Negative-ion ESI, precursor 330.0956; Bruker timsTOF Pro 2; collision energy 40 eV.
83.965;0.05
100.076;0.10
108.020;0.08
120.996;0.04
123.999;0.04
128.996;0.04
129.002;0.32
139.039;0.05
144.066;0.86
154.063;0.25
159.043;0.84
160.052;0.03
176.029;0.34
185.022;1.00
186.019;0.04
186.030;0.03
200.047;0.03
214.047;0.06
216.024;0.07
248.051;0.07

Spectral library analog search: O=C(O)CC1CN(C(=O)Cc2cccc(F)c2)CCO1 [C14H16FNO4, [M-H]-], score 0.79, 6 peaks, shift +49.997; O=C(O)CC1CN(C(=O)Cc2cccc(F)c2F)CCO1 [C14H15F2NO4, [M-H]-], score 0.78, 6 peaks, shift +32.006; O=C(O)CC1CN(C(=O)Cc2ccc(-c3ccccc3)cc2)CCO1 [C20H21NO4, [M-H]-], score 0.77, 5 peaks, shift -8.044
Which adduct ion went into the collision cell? [M-H]-
Mass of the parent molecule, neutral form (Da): 331.1031
Identify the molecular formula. C15H16F3NO4
Inferred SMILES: O=C(O)CC1CN(C(=O)Cc2ccccc2C(F)(F)F)CCO1
